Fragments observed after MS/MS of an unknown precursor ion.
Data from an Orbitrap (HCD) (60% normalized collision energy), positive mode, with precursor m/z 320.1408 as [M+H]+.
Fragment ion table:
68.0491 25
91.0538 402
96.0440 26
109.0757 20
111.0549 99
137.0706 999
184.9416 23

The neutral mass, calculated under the [M+H]+ assumption, is 320.1408 - 1.0073 = 319.1335 Da.
Mass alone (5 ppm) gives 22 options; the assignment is C16H18FN3O3, error +1.0 ppm, RDBE 9.
Reading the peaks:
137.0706 C7H9N2O+, loss of C9H10FNO2
111.0549 C5H7N2O+, loss of C11H12FNO2
91.0538 C7H7+, loss of C9H12FN3O3
Rough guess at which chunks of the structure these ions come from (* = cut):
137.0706 *C(C)n1nc(C)ccc1=O
111.0549 *n1nc(C)ccc1=O
The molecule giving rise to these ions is Cc1ccc(=O)n(C(C)C(=O)NCCOc2ccc(F)cc2)n1 (C16H18FN3O3).
Note: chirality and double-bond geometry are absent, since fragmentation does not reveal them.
